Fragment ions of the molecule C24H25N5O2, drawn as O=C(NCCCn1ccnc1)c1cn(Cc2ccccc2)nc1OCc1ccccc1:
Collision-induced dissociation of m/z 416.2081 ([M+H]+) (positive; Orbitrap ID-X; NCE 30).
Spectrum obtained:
• 348.170 = 100 = C21H22N3O2+
• 309.123 = 11
• 291.113 = 11 = C18H15N2O2+
• 258.123 = 9 = C14H16N3O2+
• 257.115 = 11 = C14H15N3O2+
• 256.108 = 3 = C14H14N3O2+
• 181.100 = 3
• 180.076 = 3
• 91.054 = 13 = C7H7+
